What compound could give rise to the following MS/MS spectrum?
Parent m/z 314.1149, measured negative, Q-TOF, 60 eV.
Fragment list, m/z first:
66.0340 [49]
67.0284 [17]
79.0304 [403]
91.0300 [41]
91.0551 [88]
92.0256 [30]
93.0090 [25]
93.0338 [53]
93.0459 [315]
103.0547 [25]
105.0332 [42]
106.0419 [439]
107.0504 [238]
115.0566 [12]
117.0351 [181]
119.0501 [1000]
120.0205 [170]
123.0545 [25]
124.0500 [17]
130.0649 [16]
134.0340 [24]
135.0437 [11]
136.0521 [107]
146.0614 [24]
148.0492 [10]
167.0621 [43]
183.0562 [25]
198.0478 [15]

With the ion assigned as [M-H]-, the free molecule has mass 314.1149 + 1.0073 = 315.1222.
formula_candidates=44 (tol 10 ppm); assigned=C16H17N3O4; error=+0.9 ppm; rdbe=10
What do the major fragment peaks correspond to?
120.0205 C5H2N3O-, loss of C11H14O3
119.0501 C8H7O-, loss of C8H9N3O3
117.0351 C8H5O-, loss of C8H11N3O3
107.0504 C7H7O-, loss of C9H9N3O3
106.0419 C5H4N3-, loss of C11H12O4
93.0459 C5H5N2-, loss of C11H11NO4
79.0304 C4H3N2-, loss of C12H13NO4
Substructures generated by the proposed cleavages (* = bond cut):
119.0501 *Cc1ccccc1OC
117.0351 *CCc1ccccc1O*
107.0504 *c1ccccc1OC
79.0304 *c1cnc(*)cn1
The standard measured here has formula C16H17N3O4 and structure OC(=O)c1cnc(C(=O)N(C)CCc2ccccc2OC)cn1.
